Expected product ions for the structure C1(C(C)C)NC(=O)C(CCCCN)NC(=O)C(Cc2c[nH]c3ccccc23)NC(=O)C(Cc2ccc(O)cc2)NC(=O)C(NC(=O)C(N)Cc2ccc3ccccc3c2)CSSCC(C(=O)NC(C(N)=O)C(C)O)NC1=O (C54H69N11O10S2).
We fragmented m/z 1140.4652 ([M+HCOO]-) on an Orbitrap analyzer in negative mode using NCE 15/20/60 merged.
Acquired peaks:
BIG PEAKS (30-100%):
73.0404, 74.0066, 95.0245, 99.0196, 111.0196, 113.0352, 119.0499, 125.0352 [C5H5N2O2-], 130.0618, 141.0694, 208.1451, 269.1609, 282.1920, 858.4307, 1094.4573 [C54H68N11O10S2-]
MID-SIZE PEAKS (5-30%):
225.1718
